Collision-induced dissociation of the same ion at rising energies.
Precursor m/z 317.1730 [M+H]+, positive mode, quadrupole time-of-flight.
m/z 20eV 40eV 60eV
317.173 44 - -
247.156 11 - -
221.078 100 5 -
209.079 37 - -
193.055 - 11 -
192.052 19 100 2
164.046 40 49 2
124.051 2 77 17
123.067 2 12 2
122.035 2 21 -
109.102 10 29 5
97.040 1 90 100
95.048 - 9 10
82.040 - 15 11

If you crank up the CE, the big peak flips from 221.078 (C8H9N6O2+) to 97.040 (C4H5N2O+).
Q: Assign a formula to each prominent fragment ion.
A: 221.078 C8H9N6O2+, 209.079 C7H9N6O2+, 192.052 C7H6N5O2+, 124.051 C5H6N3O+, 123.067 C5H7N4+, 122.035 C5H4N3O+, 109.102 C8H13+, 97.040 C4H5N2O+
Q: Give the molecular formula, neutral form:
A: C15H20N6O2
Q: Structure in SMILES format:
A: Cc1nc(Cn2cc(C(=O)NCCC3=CCCCC3)nn2)no1
